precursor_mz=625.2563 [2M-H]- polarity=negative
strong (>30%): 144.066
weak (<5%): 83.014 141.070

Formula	C18H19NO4
Groups	carboxylic acid, amide, benzene ring, morpholine
Smiles	O=C(O)CC1COCCN1C(=O)Cc1ccc2ccccc2c1
Name	2-{4-[2-(naphthalen-2-yl)acetyl]morpholin-3-yl}acetic acid
Instrument	Bruker timsTOF Pro 2
Collision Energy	60 eV
Ccs	244.9
